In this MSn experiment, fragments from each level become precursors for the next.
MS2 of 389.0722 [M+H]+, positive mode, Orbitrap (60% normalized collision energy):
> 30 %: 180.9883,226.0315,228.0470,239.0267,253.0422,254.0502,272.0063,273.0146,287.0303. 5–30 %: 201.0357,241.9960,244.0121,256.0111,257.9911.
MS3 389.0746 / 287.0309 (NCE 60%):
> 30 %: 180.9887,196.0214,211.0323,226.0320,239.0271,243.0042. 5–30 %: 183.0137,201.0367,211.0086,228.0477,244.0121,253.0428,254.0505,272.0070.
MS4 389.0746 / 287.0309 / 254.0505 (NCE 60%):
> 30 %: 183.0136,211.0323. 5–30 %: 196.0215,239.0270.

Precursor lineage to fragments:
C17H17N4O3S2+, minus C3H6N2O2 gives C14H11N2OS2+, minus HS gives C14H10N2OS+
{"formula": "C17H16N4O3S2", "smiles": "CNC(=O)NC(=O)CSc1ncnc2scc(-c3cccc(OC)c3)c12"}
